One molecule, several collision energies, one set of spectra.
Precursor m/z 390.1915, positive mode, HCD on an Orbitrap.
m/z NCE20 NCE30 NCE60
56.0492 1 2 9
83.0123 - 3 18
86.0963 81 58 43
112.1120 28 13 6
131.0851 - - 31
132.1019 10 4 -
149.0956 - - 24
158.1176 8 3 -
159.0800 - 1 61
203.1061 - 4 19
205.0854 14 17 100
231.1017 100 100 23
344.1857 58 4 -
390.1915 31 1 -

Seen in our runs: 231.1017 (C14H15O3+) tops the low-energy scan, 205.0854 (C12H13O3+) tops the high-energy scan.
adduct: [M+H]+
fragments: 344.1857 C20H26NO4+, 231.1017 C14H15O3+, 205.0854 C12H13O3+, 203.1061 C13H15O2+, 159.0800 C11H11O+, 131.0851 C10H11+, 112.1120 C7H14N+, 86.0963 C5H12N+
formula: C21H27NO6
class: Organic acids and derivatives > Carboxylic acids and derivatives
smiles: Cc1c(C)c2ccc(OC(C)C(=O)NC(CC(C)C)C(=O)O)c(C)c2oc1=O
